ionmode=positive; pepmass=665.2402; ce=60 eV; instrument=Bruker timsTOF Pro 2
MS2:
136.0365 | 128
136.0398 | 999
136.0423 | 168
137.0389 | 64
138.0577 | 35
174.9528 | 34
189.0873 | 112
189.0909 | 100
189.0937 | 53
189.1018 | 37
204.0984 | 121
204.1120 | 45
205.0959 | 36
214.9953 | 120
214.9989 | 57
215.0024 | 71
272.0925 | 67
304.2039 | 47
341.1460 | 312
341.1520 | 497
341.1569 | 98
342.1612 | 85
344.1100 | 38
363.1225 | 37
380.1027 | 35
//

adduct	[2M+Na]+
formula	C14H19N5O2S
fragments	215.0024 C9H3N4OS+; 204.1120 C11H14N3O+
rdbe	8
smiles	c1(NC(=O)N2CCC(O)(CC)CC2)c[nH]nc1-c1nccs1
